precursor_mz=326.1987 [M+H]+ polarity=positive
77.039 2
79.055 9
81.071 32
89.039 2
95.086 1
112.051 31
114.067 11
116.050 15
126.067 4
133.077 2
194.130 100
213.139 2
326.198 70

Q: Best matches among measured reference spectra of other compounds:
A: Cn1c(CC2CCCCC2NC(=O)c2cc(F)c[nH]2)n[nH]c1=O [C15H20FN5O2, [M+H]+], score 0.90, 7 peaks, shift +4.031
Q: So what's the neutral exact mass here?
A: 325.1903
Q: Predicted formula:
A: C18H23N5O
Q: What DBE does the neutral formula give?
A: 10
Q: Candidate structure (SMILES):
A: Cn1c(CC2CCCCC2NCc2ccc(C#N)cc2)n[nH]c1=O
Q: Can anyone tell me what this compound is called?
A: 4-({[(1R,2R)-2-[(4-methyl-5-oxo-4,5-dihydro-1H-1,2,4-triazol-3-yl)methyl]cyclohexyl]amino}methyl)benzonitrile
Q: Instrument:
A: Bruker timsTOF Pro 2
Q: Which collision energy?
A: 20/40/60 eV combined
Q: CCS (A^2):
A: 186.0
